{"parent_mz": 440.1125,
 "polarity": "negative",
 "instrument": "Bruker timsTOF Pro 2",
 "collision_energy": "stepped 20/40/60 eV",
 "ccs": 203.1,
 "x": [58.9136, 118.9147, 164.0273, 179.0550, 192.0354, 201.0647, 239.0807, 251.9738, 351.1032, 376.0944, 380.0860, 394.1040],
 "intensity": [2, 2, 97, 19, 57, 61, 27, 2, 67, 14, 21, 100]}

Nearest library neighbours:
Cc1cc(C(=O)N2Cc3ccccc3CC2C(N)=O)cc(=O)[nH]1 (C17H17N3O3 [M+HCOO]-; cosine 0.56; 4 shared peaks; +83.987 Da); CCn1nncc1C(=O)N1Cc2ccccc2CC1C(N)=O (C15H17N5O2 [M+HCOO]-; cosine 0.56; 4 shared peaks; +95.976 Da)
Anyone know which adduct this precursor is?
[M+HCOO]-
Possible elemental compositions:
C20H18ClN5O2 (-1.5 ppm), C18H17ClF3N5 (+4.7 ppm), C12H22ClF4N5OS (-6.8 ppm), C12H27ClNO9P (+7.8 ppm); 155 CHNOPSFCl formulas within 10 ppm
Deduce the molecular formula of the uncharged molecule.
C20H18ClN5O2
Which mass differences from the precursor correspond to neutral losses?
CH2O2 (formic acid from the adduct) to 394.1040
Compound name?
(3S)-2-[1-(3-chlorophenyl)-5-methyl-1H-1,2,3-triazole-4-carbonyl]-1,2,3,4-tetrahydroisoquinoline-3-carboxamide
Structure, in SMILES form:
Cc1c(C(=O)N2Cc3ccccc3CC2C(N)=O)nnn1-c1cccc(Cl)c1
